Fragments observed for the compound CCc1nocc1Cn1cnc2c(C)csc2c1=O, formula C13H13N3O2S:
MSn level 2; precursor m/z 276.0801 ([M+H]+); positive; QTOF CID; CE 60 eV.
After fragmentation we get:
ProductMz = 82.030 85.012 97.011 112.022 124.022 140.017 150.001 167.028
Relative intensity = 19 25 13 74 21 97 70 100
ion = [C4H4NO+] - - - - - [C7H4NOS+] [C7H7N2OS+]
